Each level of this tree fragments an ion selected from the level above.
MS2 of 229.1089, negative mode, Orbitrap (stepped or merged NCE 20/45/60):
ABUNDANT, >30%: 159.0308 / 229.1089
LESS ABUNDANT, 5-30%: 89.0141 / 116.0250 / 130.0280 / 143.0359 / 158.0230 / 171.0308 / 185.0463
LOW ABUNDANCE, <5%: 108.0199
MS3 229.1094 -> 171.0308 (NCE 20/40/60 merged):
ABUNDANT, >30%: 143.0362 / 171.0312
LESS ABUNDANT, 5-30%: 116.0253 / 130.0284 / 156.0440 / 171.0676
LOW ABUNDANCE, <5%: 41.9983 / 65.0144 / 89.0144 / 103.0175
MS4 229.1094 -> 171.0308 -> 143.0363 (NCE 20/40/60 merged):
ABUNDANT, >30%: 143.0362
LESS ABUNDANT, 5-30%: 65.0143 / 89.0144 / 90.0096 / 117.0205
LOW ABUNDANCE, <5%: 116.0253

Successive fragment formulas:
C12H13N4O- -(C4H10)-> C8H3N4O- -(CO)-> C7H3N4-
adduct: [M-H]-
formula: C12H14N4O
smiles: c12nc(C#C)cnc1[nH]c(=O)n2C(CC)CC
name: Tirasemtiv
